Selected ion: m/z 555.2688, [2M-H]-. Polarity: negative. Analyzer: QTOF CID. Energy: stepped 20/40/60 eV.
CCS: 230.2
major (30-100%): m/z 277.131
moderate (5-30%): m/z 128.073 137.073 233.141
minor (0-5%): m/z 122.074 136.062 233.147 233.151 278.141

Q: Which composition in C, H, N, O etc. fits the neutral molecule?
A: C13H18N4O3
Q: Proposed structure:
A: O=C(O)C1CCCN(C(=O)Cn2cc(C3CC3)nn2)C1
Q: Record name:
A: 1-[2-(4-cyclopropyl-1H-1,2,3-triazol-1-yl)acetyl]piperidine-3-carboxylic acid
